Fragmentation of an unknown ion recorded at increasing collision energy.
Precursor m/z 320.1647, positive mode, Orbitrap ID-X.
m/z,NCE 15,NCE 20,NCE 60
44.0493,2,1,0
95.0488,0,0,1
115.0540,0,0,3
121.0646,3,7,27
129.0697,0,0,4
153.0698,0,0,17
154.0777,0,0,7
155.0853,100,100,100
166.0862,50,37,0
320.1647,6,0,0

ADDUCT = [M+H]+
FRAGMENTS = 166.0862 C9H12NO2+; 155.0853 C12H11+; 153.0698 C12H9+; 121.0646 C8H9O+
FORMULA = C21H21NO2
SMILES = COc1ccc(CC(=O)NC(C)c2ccc3ccccc3c2)cc1
NAME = 2-(4-methoxyphenyl)-N-[1-(2-naphthyl)ethyl]acetamide
